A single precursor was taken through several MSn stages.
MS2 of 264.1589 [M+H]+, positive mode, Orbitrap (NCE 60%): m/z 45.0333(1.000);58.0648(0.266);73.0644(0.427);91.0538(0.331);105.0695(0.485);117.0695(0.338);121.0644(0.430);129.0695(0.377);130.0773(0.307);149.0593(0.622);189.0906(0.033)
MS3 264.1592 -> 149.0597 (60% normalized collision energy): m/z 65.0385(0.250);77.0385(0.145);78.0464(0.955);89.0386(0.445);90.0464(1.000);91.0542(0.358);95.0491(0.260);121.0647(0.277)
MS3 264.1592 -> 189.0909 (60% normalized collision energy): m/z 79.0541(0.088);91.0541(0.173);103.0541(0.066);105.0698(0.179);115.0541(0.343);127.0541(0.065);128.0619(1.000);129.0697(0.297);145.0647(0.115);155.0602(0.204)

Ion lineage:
C15H22NO3+ -(C6H13NO)-> C9H9O2+
C15H22NO3+ -(C3H9NO)-> C12H13O2+
- Provide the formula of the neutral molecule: C15H21NO3
- What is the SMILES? CCOC1CCNC(c2ccc(C(=O)OC)cc2)C1
